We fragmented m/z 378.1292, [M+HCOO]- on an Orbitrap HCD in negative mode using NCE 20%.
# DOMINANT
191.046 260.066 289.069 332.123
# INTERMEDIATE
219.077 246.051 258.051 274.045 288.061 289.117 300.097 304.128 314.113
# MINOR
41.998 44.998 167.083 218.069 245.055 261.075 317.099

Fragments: 332.123 C16H18N3O5-, 314.113 C16H16N3O4-, 289.069 C13H11N3O5-, 288.061 C13H10N3O5-, 274.045 C12H8N3O5-, 260.066 C12H10N3O4-, 258.051 C12H8N3O4-, 191.046 C9H7N2O3-
Formula: C16H19N3O5
Class: Organoheterocyclic compounds > Diazines > Pyrimidines and pyrimidine derivatives
Groups: lactam; alcohol; methoxy; pyrimidine
Smiles: COC1=Cc2c(nc3n(c2=O)C(C)C(=O)NC3(O)C(C)C)OC=C1
